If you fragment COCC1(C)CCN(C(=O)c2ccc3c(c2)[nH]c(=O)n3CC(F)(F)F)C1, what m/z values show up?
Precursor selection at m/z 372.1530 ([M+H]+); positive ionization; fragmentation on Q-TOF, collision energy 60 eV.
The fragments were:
117.0456 31
118.0535 69
137.0522 136
140.0314 61
146.0482 110
147.0362 55
151.0314 40
165.0467 336
167.0422 185
187.0488 550
195.0372 38
215.0435 999
243.0387 499
